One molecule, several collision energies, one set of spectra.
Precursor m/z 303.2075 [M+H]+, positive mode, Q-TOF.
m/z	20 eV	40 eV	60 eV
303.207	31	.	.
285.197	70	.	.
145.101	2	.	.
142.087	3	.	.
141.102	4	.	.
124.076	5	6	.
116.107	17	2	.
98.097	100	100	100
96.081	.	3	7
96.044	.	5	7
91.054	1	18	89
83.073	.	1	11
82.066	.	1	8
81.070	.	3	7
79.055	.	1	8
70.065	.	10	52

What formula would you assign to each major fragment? 285.197 C18H25N2O+, 116.107 C6H14NO+, 98.097 C6H12N+, 91.054 C7H7+, 83.073 C5H9N+, 70.065 C4H8N+
What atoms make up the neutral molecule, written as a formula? C18H26N2O2
Structure, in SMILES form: CC1(O)CCCN(C(=O)NCC2(c3ccccc3)CCC2)C1
Title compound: 3-hydroxy-3-methyl-N-[(1-phenylcyclobutyl)methyl]piperidine-1-carboxamide
